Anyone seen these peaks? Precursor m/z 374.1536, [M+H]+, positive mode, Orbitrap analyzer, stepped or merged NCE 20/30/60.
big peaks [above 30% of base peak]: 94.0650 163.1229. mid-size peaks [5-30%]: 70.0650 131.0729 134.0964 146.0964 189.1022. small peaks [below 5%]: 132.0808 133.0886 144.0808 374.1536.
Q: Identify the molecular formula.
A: C19H23N3O3S
Q: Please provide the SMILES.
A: C1CC(c2cccc(C)n2)N(C(=O)NCc2ccc(S(C)(=O)=O)cc2)C1
